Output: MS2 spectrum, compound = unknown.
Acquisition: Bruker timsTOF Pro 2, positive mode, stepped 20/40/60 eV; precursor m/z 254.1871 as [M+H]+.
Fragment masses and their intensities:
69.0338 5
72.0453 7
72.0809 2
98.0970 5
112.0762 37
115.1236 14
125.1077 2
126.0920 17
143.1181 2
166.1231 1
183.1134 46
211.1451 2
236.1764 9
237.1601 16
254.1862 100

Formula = C13H23N3O2
Smiles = CC1CC(=O)NC(C(=O)N2CCNC(C)(C)C2)C1
